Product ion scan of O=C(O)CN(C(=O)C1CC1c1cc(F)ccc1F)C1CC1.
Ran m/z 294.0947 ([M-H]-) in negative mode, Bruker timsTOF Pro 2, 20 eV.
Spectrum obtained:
113.0215 = 0.082 | 127.0370 = 0.062 | 145.0460 = 0.057 | 173.0771 = 0.336 | 179.0313 = 0.214 | 180.0388 = 0.045 | 181.0465 = 0.059 | 190.0675 = 0.050 | 215.0743 = 0.046 | 230.0984 = 0.563 | 250.1048 = 0.301 | 294.0945 = 1.000
Ion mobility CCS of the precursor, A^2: 167.3
